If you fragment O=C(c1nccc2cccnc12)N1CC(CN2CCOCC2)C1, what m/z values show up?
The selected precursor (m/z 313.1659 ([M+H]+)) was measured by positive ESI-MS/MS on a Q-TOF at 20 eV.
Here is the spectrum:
'100.0762','100' [C5H10NO+]
'126.0920','4' [C7H12NO+]
'157.0395','2' [C9H5N2O+]
'158.1181','3'
'172.0875','7' [C10H10N3+]
'186.0669','5' [C10H8N3O+]
'228.1138','35' [C13H14N3O+]
'313.1664','66' [C17H21N4O2+]
